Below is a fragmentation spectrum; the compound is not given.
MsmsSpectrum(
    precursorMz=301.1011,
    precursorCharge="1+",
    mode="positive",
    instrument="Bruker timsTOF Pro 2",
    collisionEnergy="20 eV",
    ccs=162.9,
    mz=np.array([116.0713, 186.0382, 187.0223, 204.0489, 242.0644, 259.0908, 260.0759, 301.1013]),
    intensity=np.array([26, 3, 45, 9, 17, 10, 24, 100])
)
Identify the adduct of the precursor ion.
[M+H]+
Deduce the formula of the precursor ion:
C16H17N2O2S+
The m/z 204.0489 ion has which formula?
C11H10NOS+
What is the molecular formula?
C16H16N2O2S
Determine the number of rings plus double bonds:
10
What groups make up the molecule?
amide; benzene ring; thiophene
Give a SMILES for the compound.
CC(=O)N1CC(NC(=O)c2cscc2-c2ccccc2)C1
What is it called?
N-(1-acetylazetidin-3-yl)-4-phenylthiophene-3-carboxamide
